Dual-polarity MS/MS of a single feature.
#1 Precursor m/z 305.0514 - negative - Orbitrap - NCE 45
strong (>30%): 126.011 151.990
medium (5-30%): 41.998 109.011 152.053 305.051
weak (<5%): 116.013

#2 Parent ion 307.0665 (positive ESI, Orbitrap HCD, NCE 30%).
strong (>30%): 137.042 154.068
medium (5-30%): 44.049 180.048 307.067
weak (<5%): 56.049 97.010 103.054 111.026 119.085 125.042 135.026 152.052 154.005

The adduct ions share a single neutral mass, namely 306.0587 from 305.0514 as [M-H]-, 306.0592 from 307.0665 as [M+H]+.
- So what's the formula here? C15H15ClN2OS
- Assign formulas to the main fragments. from the [M+H]+ precursor, 180.048 C9H10NOS+, 154.068 C8H12NS+, 137.042 C8H9S+, 44.049 C2H6N+
- Structure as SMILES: O=C(Nc1cccc(Cl)c1)N1CCC(c2ccsc2)C1
- Identified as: N-(3-chlorophenyl)-3-(thiophen-3-yl)pyrrolidine-1-carboxamide
